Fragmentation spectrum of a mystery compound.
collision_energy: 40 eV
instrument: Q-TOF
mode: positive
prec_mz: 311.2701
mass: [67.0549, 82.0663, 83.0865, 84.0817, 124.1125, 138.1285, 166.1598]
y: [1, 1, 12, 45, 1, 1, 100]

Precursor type [M+H]+; M(neutral) = 311.2701 - 1.0073 = 310.2628 Da.
Tolerance 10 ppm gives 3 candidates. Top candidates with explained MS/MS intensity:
C18H34N2O2 +2.6 ppm, 100%
C11H31FN8O +7.5 ppm, 0%
C13H32F2N6 -9.1 ppm, 0%
Record: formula C18H34N2O2; mass accuracy +2.6 ppm; RDBE 3; chosen by fragment support.
Consistent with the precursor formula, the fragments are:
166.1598 C11H20N+, loss of C7H15NO2
84.0817 C5H10N+, loss of C13H25NO2; tetrahydropyridinium (piperidine type)
83.0865 C6H11+, loss of C12H24N2O2
Result: 1-{[(1-cyclohexylpiperidin-4-yl)amino]methyl}-3-ethoxycyclobutan-1-ol | C18H34N2O2 | CCOC1CC(O)(CNC2CCN(C3CCCCC3)CC2)C1
